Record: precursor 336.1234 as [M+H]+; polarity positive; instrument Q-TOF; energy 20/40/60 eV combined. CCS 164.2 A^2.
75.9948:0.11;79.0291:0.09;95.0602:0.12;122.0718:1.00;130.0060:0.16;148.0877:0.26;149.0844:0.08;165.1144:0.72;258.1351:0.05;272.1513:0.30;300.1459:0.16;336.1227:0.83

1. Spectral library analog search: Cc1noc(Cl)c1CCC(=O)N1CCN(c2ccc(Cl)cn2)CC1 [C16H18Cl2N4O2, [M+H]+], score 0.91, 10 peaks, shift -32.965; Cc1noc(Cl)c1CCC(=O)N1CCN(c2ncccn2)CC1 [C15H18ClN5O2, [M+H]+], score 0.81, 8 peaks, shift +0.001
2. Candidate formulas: C21H13N5 (-2.9 ppm), C15H18ClN5O2 (+3.6 ppm), C13H14FN7O3 (+5.7 ppm); 68 CHNOPSFCl formulas within 10 ppm
3. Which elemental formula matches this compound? C15H18ClN5O2
4. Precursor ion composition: C15H19ClN5O2+
5. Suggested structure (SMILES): Cc1noc(Cl)c1CCC(=O)N1CCN(c2cnccn2)CC1
